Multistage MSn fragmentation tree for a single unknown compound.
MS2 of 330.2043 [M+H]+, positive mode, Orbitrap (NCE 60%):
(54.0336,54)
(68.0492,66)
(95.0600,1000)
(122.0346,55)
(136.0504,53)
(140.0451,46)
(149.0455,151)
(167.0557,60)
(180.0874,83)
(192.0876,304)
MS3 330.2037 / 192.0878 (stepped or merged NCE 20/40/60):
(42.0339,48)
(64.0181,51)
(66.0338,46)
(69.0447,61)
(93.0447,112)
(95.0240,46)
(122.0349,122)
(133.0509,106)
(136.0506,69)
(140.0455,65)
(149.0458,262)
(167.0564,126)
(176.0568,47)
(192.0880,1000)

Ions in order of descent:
C16H24N7O+, minus C8H14N2 gives C8H10N5O+
Q: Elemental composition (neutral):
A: C16H23N7O
Q: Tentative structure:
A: COc1nc(N(C)Cc2cnn(C)c2)nc2c1cnn2C(C)(C)C
